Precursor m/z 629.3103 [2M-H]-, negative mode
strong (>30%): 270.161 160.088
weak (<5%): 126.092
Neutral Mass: 315.1583
Formula: C17H21N3O3
Fragments: 270.161 C16H20N3O-; 160.088 C9H10N3-
Smiles: Cc1ccc2[nH]c(CNC(=O)C(C(=O)O)C3CCCC3)nc2c1
Name: 2-cyclopentyl-2-{[(5-methyl-1H-1,3-benzodiazol-2-yl)methyl]carbamoyl}acetic acid
Instrument: Bruker timsTOF Pro 2
Collision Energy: 60 eV
Ccs: 247.4
